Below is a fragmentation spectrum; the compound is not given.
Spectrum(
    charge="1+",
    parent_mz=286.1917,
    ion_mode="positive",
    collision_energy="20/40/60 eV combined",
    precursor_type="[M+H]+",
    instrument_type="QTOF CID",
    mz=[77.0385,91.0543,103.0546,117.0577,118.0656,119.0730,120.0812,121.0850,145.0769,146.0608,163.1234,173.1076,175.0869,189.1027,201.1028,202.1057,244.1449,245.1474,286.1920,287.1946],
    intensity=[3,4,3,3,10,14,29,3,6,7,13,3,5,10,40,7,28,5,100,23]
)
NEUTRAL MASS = 285.1841
PRECURSOR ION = C17H24N3O+
FRAGMENTS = 244.1449 C14H18N3O+, 201.1028 C12H13N2O+, 189.1027 C11H13N2O+, 163.1234 C10H15N2+, 146.0608 C9H8NO+, 120.0812 C8H10N+, 119.0730 C8H9N+, 118.0656 C8H8N+
NEUTRAL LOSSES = C3H6 (propene) to 244.1449
DIAGNOSTIC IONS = 77.0385 = phenyl
FORMULA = C17H23N3O
RDBE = 8
GROUPS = amide, tertiary amine, aniline nitrogen, benzene ring, piperazine, alkyne
SMILES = C#CCNC(=O)c1ccc(N2CCN(C(C)C)CC2)cc1
NAME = N-(prop-2-yn-1-yl)-4-[4-(propan-2-yl)piperazin-1-yl]benzamide
